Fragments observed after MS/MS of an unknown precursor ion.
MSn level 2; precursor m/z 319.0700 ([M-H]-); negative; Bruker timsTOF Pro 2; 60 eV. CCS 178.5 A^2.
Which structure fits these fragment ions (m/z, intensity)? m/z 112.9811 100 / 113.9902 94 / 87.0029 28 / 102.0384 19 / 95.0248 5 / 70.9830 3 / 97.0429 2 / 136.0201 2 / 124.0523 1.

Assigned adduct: [M-H]-. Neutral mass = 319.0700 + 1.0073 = 320.0773 Da.
10 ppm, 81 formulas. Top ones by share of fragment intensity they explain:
C11H17FN4O2S2 -1.3 ppm, 100%
C14H16N4OS2 +2.3 ppm, 100%
C13H18ClFN2O2S +3.5 ppm, 100%
Parsimony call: C14H16N4OS2 (+2.3 ppm, RDBE 9) beats C11H17FN4O2S2, which covers the fragments equally but needs more heteroatom kinds.
Explained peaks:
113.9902 C3H2N2OS-, loss of C11H13N2S
102.0384 C4H8NS-, loss of C10H7N3OS
87.0029 C2H3N2S-, loss of C12H12N2OS
Substructure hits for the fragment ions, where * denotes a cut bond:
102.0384 *N1CCSCC1
87.0029 *c1nnc(*)s1
Annotation: c1cccc(-c2nnc(CNC(=O)N3CCSCC3)s2)c1, C14H16N4OS2
